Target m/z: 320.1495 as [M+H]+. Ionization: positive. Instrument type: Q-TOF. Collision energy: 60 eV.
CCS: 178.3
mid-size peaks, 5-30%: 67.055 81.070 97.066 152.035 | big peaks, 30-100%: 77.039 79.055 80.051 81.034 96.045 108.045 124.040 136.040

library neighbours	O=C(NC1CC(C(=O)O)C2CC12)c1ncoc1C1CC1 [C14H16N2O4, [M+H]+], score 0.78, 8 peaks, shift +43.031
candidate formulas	C8H23F2N7S2 (-0.7 ppm), C17H21NO5 (+0.8 ppm), C15H18FN5O2 (-7.0 ppm); 37 CHNOPSFCl formulas within 10 ppm
formula	C17H21NO5
fragments	136.040 C7H6NO2+, 124.040 C6H6NO2+, 108.045 C6H6NO+, 96.045 C5H6NO+, 81.034 C5H5O+, 80.051 C5H6N+, 79.055 C6H7+, 77.039 C6H5+
rdbe	8
name	3-{7-oxabicyclo[2.2.1]heptane-2-amido}-4-(propan-2-yloxy)benzoic acid
smiles	CC(C)Oc1ccc(C(=O)O)cc1NC(=O)C1CC2CCC1O2
